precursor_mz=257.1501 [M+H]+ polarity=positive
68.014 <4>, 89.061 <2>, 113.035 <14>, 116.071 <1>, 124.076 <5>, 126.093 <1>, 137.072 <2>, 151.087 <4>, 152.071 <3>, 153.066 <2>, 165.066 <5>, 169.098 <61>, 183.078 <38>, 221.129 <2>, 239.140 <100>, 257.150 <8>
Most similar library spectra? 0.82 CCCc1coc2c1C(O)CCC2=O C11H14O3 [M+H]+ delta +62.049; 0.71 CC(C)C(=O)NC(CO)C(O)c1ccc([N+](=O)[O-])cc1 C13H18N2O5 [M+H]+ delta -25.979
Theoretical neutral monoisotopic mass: 256.1423
Give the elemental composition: C12H20N2O4
Precursor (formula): C12H21N2O4+
Identify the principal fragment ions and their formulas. 239.140 C12H19N2O3+; 183.078 C8H11N2O3+; 169.098 C8H13N2O2+; 165.066 C8H9N2O2+; 151.087 C8H11N2O+; 124.076 C7H10NO+; 113.035 C4H5N2O2+; 68.014 C3H2NO+
Detected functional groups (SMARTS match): amide, alcohol
Proposed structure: CCC(C)c1cc(C(=O)NC(C)(CO)CO)on1
Instrument: Bruker timsTOF Pro 2
CE: 20/40/60 eV combined
Collision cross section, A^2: 164.2
